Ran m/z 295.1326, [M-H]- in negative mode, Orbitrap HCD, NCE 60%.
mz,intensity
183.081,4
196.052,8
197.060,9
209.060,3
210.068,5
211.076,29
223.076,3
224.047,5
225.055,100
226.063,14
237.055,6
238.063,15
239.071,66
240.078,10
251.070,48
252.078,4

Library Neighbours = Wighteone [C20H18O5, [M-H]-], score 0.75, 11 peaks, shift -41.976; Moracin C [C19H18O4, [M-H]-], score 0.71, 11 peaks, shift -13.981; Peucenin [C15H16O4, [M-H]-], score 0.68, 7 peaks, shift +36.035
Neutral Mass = 296.1412
Formula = C19H20O3
Fragments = 239.071 C15H11O3-; 225.055 C14H9O3-; 211.076 C14H11O2-
Smiles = CC(C)=CCc1c(O)cc2oc3cc(C)cc(O)c3c2c1C
